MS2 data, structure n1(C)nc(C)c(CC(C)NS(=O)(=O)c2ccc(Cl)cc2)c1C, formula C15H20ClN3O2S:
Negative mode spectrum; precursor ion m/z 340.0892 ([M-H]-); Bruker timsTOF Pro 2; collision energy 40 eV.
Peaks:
174.963 = 100 = C6H4ClO2S-;
111.001 = 27 = C6H4Cl-;
189.974 = 17 = C6H5ClNO2S-;
215.989 = 13 = C8H7ClNO2S-;
340.089 = 7 = C15H19ClN3O2S-;
181.019 = 4;
126.011 = 4;
125.015 = 2;
126.995 = 2
